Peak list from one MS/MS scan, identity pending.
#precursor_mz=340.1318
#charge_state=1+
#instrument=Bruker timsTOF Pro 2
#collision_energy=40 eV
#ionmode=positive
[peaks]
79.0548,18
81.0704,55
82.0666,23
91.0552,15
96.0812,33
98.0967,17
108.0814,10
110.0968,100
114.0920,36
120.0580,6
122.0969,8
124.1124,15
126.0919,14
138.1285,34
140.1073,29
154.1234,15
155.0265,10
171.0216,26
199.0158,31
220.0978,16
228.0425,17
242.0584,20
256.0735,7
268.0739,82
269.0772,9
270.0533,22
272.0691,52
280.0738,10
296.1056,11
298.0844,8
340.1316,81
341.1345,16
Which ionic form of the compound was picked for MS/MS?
[M+H]+
Which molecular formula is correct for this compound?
C17H22ClNO4
In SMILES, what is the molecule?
Clc1cc(C(=O)O)ccc1OCCN1CCOC(C)(C2CC2)C1
